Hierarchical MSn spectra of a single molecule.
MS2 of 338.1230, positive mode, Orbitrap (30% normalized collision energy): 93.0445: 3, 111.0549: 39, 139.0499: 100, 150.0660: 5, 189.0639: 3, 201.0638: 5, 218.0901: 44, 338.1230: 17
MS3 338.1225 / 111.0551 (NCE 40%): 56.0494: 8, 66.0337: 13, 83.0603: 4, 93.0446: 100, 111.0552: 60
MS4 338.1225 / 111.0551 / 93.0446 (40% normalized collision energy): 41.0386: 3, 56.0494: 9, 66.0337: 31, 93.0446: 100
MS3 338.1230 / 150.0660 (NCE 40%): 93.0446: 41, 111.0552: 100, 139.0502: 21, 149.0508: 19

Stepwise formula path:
C15H15F3N5O+, minus C8H7F3N2 gives C7H8N3O+
ADDUCT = [M+H]+
FORMULA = C15H14F3N5O
SMILES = Nc1cccnc1C(=O)N1CCC(c2nccc(C(F)(F)F)n2)C1
